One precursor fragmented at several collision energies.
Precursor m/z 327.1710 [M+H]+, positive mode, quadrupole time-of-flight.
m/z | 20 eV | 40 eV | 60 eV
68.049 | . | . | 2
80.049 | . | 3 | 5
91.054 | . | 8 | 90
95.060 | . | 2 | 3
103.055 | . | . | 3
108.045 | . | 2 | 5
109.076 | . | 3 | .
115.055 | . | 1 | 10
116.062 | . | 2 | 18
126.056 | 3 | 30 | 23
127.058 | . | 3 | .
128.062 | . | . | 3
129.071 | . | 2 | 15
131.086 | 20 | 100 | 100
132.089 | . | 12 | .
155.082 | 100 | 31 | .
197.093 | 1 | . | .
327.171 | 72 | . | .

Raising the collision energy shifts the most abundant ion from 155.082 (C7H11N2O2+) to 131.086 (C10H11+).
Fragments: 155.082 C7H11N2O2+, 131.086 C10H11+, 129.071 C10H9+, 126.056 C6H8NO2+, 116.062 C9H8+, 115.055 C9H7+, 91.054 C7H7+
Formula: C19H22N2O3
Smiles: O=C(CC1CCCc2ccccc21)N1CC(c2cc(CO)on2)C1
Name: 1-{3-[5-(hydroxymethyl)-1,2-oxazol-3-yl]azetidin-1-yl}-2-(1,2,3,4-tetrahydronaphthalen-1-yl)ethan-1-one
